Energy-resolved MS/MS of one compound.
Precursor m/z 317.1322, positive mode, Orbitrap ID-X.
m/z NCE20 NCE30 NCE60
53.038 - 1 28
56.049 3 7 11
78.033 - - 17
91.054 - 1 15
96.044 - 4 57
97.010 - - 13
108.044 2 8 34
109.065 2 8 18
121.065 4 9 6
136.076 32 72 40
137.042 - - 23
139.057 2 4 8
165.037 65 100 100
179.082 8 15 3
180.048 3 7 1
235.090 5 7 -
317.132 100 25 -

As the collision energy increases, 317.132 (C17H21N2O2S+) gives way to 165.037 (C9H9OS+) as the dominant ion.
How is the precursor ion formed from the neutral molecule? [M+H]+
For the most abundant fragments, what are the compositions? 179.082 C9H11N2O2+, 165.037 C9H9OS+, 137.042 C8H9S+, 136.076 C8H10NO+, 108.044 C6H6NO+, 97.010 C5H5S+, 78.033 C5H4N+, 56.049 C3H6N+
Molecular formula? C17H20N2O2S
Report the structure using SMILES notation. CCC(=NNC(=O)c1csc2c1CCCC2)c1ccc(C)o1
